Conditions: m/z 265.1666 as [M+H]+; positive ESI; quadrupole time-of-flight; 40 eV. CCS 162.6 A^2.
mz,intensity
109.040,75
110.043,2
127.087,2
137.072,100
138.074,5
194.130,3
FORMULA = C13H20N4O2
FRAGMENTS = 137.072 C7H9N2O+; 109.040 C5H5N2O+
GROUPS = amide, lactam, pyrazole
SMILES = CCn1cc(C(=O)N2CCCNC(=O)C2C)c(C)n1
